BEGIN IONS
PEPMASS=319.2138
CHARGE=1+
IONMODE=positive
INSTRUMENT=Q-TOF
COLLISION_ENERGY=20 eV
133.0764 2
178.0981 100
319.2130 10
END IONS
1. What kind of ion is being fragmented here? [M+H]+
2. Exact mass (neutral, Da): 318.2056
3. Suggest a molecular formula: C17H26N4O2
4. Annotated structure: CC1CCC(C(=O)NC2CCCc3cn(CC(N)=O)nc32)CC1
